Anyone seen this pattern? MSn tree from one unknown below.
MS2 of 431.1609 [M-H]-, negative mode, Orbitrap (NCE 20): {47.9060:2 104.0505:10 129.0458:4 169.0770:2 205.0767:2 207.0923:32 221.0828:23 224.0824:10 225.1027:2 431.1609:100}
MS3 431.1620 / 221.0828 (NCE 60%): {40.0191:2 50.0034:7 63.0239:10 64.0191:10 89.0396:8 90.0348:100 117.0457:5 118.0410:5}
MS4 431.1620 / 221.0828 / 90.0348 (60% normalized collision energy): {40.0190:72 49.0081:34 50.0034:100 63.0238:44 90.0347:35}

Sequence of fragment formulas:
C26H19N6O-, minus C13H10N2O gives C13H9N4-
FORMULA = C26H20N6O
SMILES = O=C(Cn1nnc(-c2ccncc2)c1-c1ccccc1)Nc1ccc(-c2ccccc2)cn1
NAME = IWP-O1
